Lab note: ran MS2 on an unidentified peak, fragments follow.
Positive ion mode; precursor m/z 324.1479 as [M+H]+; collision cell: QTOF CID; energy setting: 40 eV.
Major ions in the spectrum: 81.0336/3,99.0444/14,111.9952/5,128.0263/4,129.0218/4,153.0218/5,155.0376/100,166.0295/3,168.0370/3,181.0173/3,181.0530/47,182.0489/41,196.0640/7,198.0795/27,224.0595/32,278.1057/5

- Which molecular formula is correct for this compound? C16H22ClN3O2
- Which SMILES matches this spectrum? C1(C(=O)N2CCN(c3ncccc3Cl)CC2)CC(OCC)C1
